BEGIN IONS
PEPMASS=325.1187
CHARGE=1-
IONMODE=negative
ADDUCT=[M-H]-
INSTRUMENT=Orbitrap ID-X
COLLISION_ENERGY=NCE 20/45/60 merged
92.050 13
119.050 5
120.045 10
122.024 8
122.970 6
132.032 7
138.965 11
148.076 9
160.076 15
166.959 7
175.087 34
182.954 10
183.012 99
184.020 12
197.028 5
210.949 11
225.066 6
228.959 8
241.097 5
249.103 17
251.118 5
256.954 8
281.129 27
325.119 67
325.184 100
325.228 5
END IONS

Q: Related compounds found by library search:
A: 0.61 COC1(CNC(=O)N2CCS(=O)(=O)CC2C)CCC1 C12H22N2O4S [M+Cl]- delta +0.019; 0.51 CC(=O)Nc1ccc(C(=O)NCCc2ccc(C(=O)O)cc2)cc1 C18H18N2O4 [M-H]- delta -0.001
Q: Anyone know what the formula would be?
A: C18H18N2O4
Q: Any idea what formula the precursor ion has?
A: C18H17N2O4-
Q: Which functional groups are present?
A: carboxylic acid, amide, methoxy, benzene ring, pyridine
Q: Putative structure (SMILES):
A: COc1ccccc1CN(C(=O)c1cncc(C(=O)O)c1)C1CC1
